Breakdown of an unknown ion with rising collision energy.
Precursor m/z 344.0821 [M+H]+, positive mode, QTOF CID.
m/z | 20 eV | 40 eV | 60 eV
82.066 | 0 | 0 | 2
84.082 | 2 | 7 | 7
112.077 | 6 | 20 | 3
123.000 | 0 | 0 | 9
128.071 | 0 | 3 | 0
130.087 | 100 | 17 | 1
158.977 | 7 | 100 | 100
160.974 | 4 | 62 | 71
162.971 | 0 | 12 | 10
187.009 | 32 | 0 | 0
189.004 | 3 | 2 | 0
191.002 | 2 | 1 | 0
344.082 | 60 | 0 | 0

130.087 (C6H12NO2+) dominates at low energy and 158.977 (C7H5Cl2+) at high energy.
FRAGMENTS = 187.009 C9H9Cl2+; 158.977 C7H5Cl2+; 130.087 C6H12NO2+; 112.077 C6H10NO+
FORMULA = C16H19Cl2NO3
SMILES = C1CC(C(=O)O)CCN1C(=O)C(C)Cc1ccc(Cl)cc1Cl
